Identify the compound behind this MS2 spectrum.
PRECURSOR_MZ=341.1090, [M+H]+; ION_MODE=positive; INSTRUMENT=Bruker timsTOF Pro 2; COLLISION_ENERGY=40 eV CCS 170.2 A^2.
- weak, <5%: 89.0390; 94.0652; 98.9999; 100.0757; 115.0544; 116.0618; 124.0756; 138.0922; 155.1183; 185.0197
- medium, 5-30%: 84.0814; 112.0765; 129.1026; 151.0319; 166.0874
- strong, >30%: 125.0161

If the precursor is [M+H]+, then M = 341.1090 - 1.0073 = 340.1017 Da.
formula_candidates=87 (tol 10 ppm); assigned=C16H21ClN2O2S; error=+1.5 ppm; rdbe=7
Fragments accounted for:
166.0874 C9H12NO2+, loss of C7H10ClNS
151.0319 C7H7N2S+, loss of C9H15ClO2
138.0922 C8H12NO+, loss of C8H10ClNOS
129.1026 C6H13N2O+, loss of C10H9ClOS
125.0161 C5H5N2S+, loss of C11H17ClO2
112.0765 C6H10NO+, loss of C10H12ClNOS
84.0814 C5H10N+, loss of C11H12ClNO2S; tetrahydropyridinium (piperidine type)
Substructure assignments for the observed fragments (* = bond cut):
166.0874 *C(=O)C1CCCN(C(=O)C(*)C)C1
138.0922 *C1CCCN(C(=O)C(*)C)C1
129.1026 *N1CCCC(C(N)=O)C1
84.0814 *C1CCCN(*)C1
Here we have 1-(2-{[(3-chlorophenyl)methyl]sulfanyl}propanoyl)piperidine-3-carboxamide, C16H21ClN2O2S, whose SMILES is CC(SCc1cccc(Cl)c1)C(=O)N1CCCC(C(N)=O)C1.
